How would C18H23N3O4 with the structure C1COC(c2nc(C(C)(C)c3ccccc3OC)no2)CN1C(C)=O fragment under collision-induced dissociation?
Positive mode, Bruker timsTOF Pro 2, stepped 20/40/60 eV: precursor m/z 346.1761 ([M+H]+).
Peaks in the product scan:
#Product m/z,Intensity
77.0394,7
86.0609,21
91.0550,37
121.0653,56
134.0630,9
149.0966,68
159.0683,11
164.1074,9
174.0918,100
191.1182,15
261.1240,26
346.1772,28
